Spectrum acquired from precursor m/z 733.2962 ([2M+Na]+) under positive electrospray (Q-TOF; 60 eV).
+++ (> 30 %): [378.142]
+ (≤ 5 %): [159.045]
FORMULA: C19H21N3O4
FRAGMENTS: 378.142 C19H21N3NaO4+
SMILES: Cc1c(C(=O)N2CCOCC2c2nnc(C(C)C)o2)oc2ccccc12
